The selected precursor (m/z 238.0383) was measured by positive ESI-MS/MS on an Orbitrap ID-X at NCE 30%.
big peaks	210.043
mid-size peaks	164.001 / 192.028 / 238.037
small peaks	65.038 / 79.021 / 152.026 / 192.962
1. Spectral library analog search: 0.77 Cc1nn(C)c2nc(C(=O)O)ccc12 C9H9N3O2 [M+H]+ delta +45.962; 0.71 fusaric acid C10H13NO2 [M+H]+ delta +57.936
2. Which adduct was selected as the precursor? [M+H]+
3. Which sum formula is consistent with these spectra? C10H8ClN3O2
4. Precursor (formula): C10H9ClN3O2+
5. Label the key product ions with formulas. 210.043 C9H9ClN3O+, 164.001 C7H3ClN3+
6. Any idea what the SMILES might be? O=C(O)c1cc(C2CC2)nc2c(Cl)cnn12
